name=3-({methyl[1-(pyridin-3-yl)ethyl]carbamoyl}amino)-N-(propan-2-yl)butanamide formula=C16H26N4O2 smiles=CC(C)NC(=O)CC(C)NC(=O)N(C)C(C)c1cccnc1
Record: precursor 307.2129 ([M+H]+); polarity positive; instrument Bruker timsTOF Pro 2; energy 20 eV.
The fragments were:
ABUNDANT: 106.066 [C7H8N+]; 137.108 [C8H13N2+]; 171.113 [C8H15N2O2+] | LESS ABUNDANT: 108.081 [C7H10N+]; 129.066 [C5H9N2O2+]; 143.082 [C6H11N2O2+]; 145.134 [C7H17N2O+]; 206.130 [C11H16N3O+]; 248.141 [C13H18N3O2+]; 307.214 [C16H27N4O2+] | LOW ABUNDANCE: 86.060 [C4H8NO+]; 128.107 [C7H14NO+]; 202.155 [C9H20N3O2+]
Ion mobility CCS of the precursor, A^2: 175.3
